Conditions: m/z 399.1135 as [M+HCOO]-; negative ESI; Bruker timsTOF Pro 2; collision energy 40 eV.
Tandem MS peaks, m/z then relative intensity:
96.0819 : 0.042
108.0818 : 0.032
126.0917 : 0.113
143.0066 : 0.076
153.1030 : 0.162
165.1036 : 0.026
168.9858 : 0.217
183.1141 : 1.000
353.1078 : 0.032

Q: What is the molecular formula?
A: C17H20ClFN2O3
Q: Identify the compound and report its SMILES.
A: N1(C(=O)Cc2ccc(F)cc2Cl)CC2COCCC2(C(=O)NC)C1
